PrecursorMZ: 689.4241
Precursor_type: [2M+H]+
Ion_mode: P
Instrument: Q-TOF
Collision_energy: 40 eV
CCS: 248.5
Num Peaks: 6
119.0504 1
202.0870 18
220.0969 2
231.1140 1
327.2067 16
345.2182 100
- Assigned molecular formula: C20H28N2O3
- Annotated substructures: amide, lactam, alcohol, benzene ring
- Assigned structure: O=C(NCC1CCCC(CO)C1)c1cccc(CN2CCCC2=O)c1
